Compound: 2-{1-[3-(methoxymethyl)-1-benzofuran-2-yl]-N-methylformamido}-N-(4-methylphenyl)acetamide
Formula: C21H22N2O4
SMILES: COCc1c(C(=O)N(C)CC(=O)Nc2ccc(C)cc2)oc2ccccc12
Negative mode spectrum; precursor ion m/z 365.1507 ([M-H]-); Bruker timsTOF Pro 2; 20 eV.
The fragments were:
ProductMz	relative abundance	label
129.0348	0.12	C9H5O-
161.0616	0.48	C10H9O2-
188.0595	0.19	C10H8N2O2-
200.0727	0.06	C12H10NO2-
203.0830	1.00	C11H11N2O2-
365.1515	0.19	C21H21N2O4-
